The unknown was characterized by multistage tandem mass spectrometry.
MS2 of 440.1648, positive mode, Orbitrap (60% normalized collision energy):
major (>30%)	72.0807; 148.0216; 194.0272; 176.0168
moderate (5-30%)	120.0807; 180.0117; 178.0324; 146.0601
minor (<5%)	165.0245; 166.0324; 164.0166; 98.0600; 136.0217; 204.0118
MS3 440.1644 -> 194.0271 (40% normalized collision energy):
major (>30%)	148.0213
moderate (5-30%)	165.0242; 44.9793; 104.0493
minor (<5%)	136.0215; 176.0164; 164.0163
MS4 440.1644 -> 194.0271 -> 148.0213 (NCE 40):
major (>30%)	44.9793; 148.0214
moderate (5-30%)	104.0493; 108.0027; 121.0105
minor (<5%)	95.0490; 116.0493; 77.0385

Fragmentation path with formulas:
C23H26N3O4S+ -(C14H18N2O2)-> C9H8NO2S+ -(CH2O2)-> C8H6NS+
{"adduct": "[M+H]+", "formula": "C23H25N3O4S", "smiles": "O=C(NC(Cc1ccccc1)C(=O)N1CCCC1)C(O)C(O)c1nc2ccccc2s1"}
